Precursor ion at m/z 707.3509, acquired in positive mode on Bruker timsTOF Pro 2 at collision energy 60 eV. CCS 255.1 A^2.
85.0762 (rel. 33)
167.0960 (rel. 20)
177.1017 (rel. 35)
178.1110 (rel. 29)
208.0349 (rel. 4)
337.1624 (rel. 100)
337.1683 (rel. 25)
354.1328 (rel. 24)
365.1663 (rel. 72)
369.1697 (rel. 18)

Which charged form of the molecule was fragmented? [2M+Na]+
Assigned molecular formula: C17H22N6O2
Functional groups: amide, benzene ring, piperazine
Structure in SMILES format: CC(=O)N1CCN(C(=O)Cc2ccc(-n3cnnn3)cc2)C(C)(C)C1
